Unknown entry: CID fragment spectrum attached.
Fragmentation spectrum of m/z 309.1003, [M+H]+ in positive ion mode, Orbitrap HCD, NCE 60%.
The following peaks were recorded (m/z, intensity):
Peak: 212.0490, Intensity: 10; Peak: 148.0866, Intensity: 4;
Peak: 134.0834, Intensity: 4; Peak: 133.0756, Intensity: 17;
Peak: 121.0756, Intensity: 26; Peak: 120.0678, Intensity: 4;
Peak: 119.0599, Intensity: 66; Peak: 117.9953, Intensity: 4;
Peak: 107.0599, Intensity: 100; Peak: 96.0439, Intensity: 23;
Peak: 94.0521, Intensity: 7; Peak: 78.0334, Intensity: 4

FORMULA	C13H16N4O3S
SMILES	Cc1noc(C)c1S(=O)(=O)NC1CN(c2ccccn2)C1
